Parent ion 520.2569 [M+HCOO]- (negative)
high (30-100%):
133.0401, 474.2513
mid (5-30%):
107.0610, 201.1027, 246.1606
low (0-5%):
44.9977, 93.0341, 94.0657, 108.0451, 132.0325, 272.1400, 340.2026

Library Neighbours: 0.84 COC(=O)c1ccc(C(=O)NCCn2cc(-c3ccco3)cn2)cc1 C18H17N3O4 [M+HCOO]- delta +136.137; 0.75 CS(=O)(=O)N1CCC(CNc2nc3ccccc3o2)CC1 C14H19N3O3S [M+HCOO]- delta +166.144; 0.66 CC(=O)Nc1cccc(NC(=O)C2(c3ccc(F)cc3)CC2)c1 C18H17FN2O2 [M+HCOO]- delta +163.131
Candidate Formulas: C27H33N5O3 (+0.8 ppm), C22H36F3N5OS (-1.2 ppm), C20H39F2NO9 (-1.2 ppm); 65 CHNOPSFCl formulas within 5 ppm
Formula: C27H33N5O3
Fragments: 474.2513 C27H32N5O3-; 246.1606 C14H20N3O-; 201.1027 C12H13N2O-; 133.0401 C7H5N2O-; 107.0610 C6H7N2-
Smiles: O=C(CN1CCCCCC1)Nc1cccc(NC(=O)C2CCN(c3nc4ccccc4o3)CC2)c1
Instrument: Orbitrap ID-X, MSn scans merged into one pseudo-MS2
Collision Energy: merged NCE 15/20/40/60
